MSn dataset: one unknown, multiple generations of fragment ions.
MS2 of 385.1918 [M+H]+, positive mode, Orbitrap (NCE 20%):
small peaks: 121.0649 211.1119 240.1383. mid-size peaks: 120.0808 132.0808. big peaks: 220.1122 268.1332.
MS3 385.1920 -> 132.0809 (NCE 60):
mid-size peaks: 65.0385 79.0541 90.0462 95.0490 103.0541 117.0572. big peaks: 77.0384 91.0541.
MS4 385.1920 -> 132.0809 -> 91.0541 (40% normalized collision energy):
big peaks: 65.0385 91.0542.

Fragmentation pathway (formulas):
C25H25N2O2+ -(C16H15NO2)-> C9H10N+ -(C2H3N)-> C7H7+
Question: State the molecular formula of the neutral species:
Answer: C25H24N2O2
Question: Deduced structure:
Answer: Cc1ccccc1OCC(=O)NCC(c1ccccc1)c1c[nH]c2ccccc12
